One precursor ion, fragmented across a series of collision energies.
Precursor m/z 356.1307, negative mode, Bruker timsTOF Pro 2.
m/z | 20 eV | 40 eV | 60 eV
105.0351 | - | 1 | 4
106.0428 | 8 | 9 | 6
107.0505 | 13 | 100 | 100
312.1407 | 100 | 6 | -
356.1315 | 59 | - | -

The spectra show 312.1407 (C19H19FNO2-) as the strongest signal at low energy, with 107.0505 (C7H7O-) taking its place at high energy.
Q: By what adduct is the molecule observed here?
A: [M-H]-
Q: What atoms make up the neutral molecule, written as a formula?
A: C20H20FNO4
Q: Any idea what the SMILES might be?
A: C(=O)(O)c1ccc(C(=O)N2CCC(Oc3ccc(C)cc3)CC2)c(F)c1
